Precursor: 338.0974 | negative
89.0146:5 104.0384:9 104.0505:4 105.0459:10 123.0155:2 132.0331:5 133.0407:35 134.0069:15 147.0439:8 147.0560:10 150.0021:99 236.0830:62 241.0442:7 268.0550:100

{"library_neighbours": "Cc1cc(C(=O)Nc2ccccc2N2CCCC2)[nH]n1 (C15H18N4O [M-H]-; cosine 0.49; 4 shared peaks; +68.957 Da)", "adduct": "[M-H]-", "candidate_formulas": "C14H20ClF2NO4 (-0.6 ppm), C18H17N3O2S (+1.6 ppm), C12H19F2N3O4S (-5.2 ppm), C12H20Cl2FN5O (+5.3 ppm), C15H19Cl2N5 (+8.6 ppm); 73 CHNOPSFCl formulas within 10 ppm", "formula": "C18H17N3O2S", "precursor_ion": "C18H16N3O2S-", "fragments": "268.0550 C14H10N3OS-; 236.0830 C14H10N3O-; 150.0021 C7H4NOS-; 134.0069 C7H4NS-; 133.0407 C7H5N2O-", "smiles": "C=CCSc1ccccc1NC(=O)Cn1ccc(C)c(C#N)c1=O", "instrument": "Bruker timsTOF Pro 2", "collision_energy": "40 eV", "ccs": "179.7"}
